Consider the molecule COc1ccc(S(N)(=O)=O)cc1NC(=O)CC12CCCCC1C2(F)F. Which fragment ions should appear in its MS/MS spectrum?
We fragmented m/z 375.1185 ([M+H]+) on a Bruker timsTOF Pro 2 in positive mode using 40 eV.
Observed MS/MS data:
(77.0411 26)
(97.0447 32) C6H6F+
(105.0704 30) C8H9+
(120.0451 26)
(122.0610 100)
(123.0600 43) C8H8F+
(125.0766 31) C8H10F+
(131.0671 30) C7H9F2+
(164.0718 27)
(211.1012 36)
(214.0044 39) C7H6N2O4S+
(226.1236 27)
(229.0283 48)
(243.1263 36)
(244.1331 48) C15H18NO2+
(294.1303 36) C16H18F2NO2+
